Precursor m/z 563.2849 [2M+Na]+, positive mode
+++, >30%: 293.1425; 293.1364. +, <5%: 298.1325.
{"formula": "C15H18N4O", "fragments": "293.1364 C15H18N4NaO+", "instrument": "Bruker timsTOF Pro 2", "collision_energy": "60 eV", "ccs": "251.1"}
